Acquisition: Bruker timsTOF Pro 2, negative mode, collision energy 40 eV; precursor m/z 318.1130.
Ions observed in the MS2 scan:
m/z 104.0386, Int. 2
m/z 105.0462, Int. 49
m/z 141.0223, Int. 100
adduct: [M-H]-
formula: C15H18ClN5O
smiles: CCNc1cc(CNC(=O)Nc2ccnc(C)c2Cl)ccn1
